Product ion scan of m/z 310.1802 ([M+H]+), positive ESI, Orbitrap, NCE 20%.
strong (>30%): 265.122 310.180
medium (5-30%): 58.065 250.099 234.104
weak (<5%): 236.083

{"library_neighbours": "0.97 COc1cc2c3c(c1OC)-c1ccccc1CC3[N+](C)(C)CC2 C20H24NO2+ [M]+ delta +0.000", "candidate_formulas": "C20H23NO2 (+0.1 ppm), C12H27N3O4S (+2.3 ppm), C15H24ClN5 (+2.9 ppm), C14H29Cl2N3 (-3.0 ppm), C15H23F4NO (+4.4 ppm); 11 CHNOPSFCl formulas within 5 ppm", "formula": "C20H23NO2", "fragments": "265.122 C18H17O2+, 250.099 C17H14O2+, 234.104 C17H14O+, 58.065 C3H8N+", "neutral_losses": "C2H7N (dimethylamine or ethylamine) to 265.122", "diagnostic_ions": "58.065 = dimethyliminium", "rdbe": "10", "np_class": "Alkaloids; Tyrosine alkaloids; Aporphine alkaloids", "smiles": "c1(CCN(C)C)cc(OC)c(OC)c2c1ccc1ccccc12", "name": "Atherosperminine", "main_family": "Annonaceae"}
